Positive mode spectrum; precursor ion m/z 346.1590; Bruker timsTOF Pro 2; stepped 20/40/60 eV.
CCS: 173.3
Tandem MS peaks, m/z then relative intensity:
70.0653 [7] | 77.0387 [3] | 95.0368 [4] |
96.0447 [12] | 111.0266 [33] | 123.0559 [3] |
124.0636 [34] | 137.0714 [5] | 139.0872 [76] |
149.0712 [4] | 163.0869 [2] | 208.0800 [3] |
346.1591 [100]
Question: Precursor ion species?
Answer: [M+H]+
Question: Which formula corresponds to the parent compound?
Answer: C18H23N3O2S
Question: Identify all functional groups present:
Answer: amide; aniline nitrogen; pyridine; pyrrolidine; thiophene
Question: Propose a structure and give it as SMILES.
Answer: C1CC(Oc2cccnc2N(C)C)CN1C(=O)C(C)c1cccs1
